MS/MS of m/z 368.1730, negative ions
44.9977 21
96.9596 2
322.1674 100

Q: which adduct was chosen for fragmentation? [M+HCOO]-. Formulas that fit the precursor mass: C18H21N5O (+0.6 ppm), C16H26N3O2P (-4.5 ppm), C13H21F4N5 (+4.6 ppm), C17H25NO5 (+4.7 ppm); 11 CHNOPSFCl formulas within 5 ppm. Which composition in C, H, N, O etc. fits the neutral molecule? C18H21N5O. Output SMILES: Cc1cc(C)n(Cc2cccc(C(=O)Nc3c(C)n[nH]c3C)c2)n1. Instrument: Orbitrap ID-X. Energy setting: NCE 15%.
